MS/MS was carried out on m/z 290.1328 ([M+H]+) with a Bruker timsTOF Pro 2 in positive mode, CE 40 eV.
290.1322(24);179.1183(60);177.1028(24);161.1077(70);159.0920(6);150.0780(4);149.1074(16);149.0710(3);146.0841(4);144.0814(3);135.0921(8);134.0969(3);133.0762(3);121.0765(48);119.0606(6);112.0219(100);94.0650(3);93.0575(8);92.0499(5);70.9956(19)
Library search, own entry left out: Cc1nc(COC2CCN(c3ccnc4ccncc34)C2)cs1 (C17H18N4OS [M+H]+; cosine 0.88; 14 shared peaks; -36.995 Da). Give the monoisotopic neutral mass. 289.1249. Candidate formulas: C15H19N3OS (+2.2 ppm), C13H21FNO3P (+4.2 ppm), C12H17F2N3O3 (+6.0 ppm), C17H20ClNO (+7.5 ppm), C16H20NO2P (+8.2 ppm); 27 CHNOPSFCl formulas within 10 ppm. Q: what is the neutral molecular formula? C15H19N3OS. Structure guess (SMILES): Cc1cc(N2CCC(OCc3csc(C)n3)C2)ccn1.
